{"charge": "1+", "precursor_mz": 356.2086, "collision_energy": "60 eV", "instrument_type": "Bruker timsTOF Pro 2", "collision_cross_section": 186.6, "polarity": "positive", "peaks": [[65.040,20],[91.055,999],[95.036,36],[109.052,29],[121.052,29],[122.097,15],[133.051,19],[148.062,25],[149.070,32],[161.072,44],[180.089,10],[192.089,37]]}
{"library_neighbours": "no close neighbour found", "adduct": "[M+H]+", "neutral_mass": "355.2008", "candidate_formulas": "C19H25N5O2 (+1.4 ppm), C16H29ClF3N3 (+3.1 ppm), C14H25F4N5O (+5.1 ppm), C16H35ClNO3P (-8.4 ppm), C14H23F2N9 (-8.8 ppm); 34 CHNOPSFCl formulas within 10 ppm", "formula": "C19H25N5O2", "rdbe": "10", "groups": "alcohol; methoxy; benzene ring; pyrimidine", "smiles": "CCC(C)(O)CN(Cc1ccccc1)c1cc(COC)nc2ncnn12"}
